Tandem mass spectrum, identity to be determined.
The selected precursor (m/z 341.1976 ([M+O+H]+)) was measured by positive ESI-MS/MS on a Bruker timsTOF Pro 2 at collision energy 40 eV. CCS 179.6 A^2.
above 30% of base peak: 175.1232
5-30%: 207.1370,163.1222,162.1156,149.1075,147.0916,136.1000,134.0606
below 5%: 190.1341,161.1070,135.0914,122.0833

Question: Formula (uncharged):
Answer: C19H24N4O
Question: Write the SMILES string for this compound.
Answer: c1cc(CN2CCCC2c2nc3c([nH]2)CCCC3)cc(C(N)=O)c1
